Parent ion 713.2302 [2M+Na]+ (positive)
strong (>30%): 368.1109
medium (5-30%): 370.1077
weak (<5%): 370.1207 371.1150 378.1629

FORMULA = C16H21F2NO3S
INSTRUMENT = Bruker timsTOF Pro 2
COLLISION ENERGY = stepped 20/40/60 eV
CCS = 260.6
